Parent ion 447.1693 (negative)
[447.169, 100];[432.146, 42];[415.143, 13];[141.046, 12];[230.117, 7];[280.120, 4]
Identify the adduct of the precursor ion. [M-H]-
Calc. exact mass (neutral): 448.1778
Which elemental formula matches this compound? C24H25ClN6O
Can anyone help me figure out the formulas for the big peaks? 432.146 C23H21ClN6O-; 415.143 C23H20ClN6-; 280.120 C15H14N5O-
Can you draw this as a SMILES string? c1(OC)cc(N2CCC(N)CC2)ccc1Nc1ncc(Cl)c(-c2c[nH]c3ccccc23)n1
Which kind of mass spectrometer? Orbitrap ID-X, MSn scans merged into one pseudo-MS2
CE: stepped or merged NCE 20/40/45/60
